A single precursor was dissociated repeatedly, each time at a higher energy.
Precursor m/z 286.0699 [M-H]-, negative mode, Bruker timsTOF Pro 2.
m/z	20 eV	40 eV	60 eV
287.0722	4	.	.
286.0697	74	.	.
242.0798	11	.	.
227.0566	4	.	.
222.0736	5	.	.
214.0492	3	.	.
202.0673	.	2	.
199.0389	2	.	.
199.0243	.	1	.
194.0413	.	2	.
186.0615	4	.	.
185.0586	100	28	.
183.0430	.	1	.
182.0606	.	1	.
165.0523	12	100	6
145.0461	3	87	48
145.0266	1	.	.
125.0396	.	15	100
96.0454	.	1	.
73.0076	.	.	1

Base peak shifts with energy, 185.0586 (C10H8F3-) first, then 125.0396 (C10H5-) at the top of the ramp.
fragments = 242.0798 C12H11F3NO-, 185.0586 C10H8F3-, 165.0523 C10H7F2-, 125.0396 C10H5-
formula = C13H12F3NO3
name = rac-(2R,3R)-1-methyl-5-oxo-2-[4-(trifluoromethyl)phenyl]pyrrolidine-3-carboxylic acid
smiles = CN1C(=O)CC(C(=O)O)C1c1ccc(C(F)(F)F)cc1
